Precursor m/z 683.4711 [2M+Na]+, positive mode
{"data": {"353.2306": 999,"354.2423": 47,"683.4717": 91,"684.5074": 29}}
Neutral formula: C19H30N4O. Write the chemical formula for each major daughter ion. 353.2306 C19H30N4NaO+. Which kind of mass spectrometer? Bruker timsTOF Pro 2. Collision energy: 20 eV. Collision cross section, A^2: 264.9.
